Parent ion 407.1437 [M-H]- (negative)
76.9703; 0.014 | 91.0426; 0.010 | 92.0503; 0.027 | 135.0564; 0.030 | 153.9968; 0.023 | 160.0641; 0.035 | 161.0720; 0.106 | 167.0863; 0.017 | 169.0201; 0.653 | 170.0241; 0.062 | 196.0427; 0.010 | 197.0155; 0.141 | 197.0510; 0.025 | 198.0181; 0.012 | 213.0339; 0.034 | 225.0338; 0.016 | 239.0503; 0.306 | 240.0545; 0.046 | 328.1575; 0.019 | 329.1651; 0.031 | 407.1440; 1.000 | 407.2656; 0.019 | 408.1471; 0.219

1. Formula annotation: C23H24N2O3S
2. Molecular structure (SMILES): CC(NC(=O)c1ccc(NS(C)(=O)=O)cc1)C(c1ccccc1)c1ccccc1
3. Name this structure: N-(1,1-diphenylpropan-2-yl)-4-methanesulfonamidobenzamide
4. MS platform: Bruker timsTOF Pro 2
5. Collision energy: stepped 20/40/60 eV
6. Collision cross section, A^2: 211.8
